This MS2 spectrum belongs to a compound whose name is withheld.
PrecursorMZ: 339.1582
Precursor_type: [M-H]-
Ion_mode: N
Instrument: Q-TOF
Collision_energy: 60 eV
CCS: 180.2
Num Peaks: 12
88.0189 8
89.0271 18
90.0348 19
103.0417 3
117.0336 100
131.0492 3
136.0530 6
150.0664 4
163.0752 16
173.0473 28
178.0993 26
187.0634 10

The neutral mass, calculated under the [M-H]- assumption, is 339.1582 + 1.0073 = 340.1655 Da.
50 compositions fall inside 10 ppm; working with C17H20N6O2 (+2.1 ppm; RDBE 11).
Sub-formulas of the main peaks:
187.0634 C9H7N4O-, loss of C8H12N2O
178.0993 C9H12N3O-, loss of C8H7N3O
173.0473 C8H5N4O-, loss of C9H14N2O
150.0664 C7H8N3O-, loss of C10H11N3O
103.0417 C7H5N-, loss of C10H14N5O2
90.0348 C6H4N-, loss of C11H15N5O2
89.0271 C6H3N-, loss of C11H16N5O2
88.0189 C6H2N-, loss of C11H17N5O2
What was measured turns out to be COc1c(C2CCCN2C(=O)c2ccc3[nH]nnc3c2)c(C)nn1C, i.e. C17H20N6O2.
